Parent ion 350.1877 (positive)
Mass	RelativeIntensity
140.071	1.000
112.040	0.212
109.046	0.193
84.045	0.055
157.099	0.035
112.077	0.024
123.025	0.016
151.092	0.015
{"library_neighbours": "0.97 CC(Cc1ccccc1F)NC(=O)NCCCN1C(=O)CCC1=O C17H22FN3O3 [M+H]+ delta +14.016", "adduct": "[M+H]+", "neutral_mass": "349.1802", "candidate_formulas": "C18H24FN3O3 (+0.7 ppm), C15H29Cl2N5 (+1.2 ppm), C11H21F2N9O2 (+5.1 ppm); 37 CHNOPSFCl formulas within 10 ppm", "formula": "C18H24FN3O3", "precursor_ion": "C18H25FN3O3+", "diagnostic_ions": "109.046 = fluorobenzyl", "smiles": "CC(C)(CNC(=O)NCCCN1C(=O)CCC1=O)c1ccccc1F", "instrument": "Bruker timsTOF Pro 2", "collision_energy": "40 eV", "ccs": "182.3"}
